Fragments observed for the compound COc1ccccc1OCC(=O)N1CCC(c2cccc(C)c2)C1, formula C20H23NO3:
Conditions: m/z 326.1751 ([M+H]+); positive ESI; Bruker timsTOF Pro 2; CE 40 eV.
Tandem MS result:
strong (>30%): 118.077 145.102 117.070 122.037 137.060 133.090 105.070 132.093
CCS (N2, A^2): 183.1
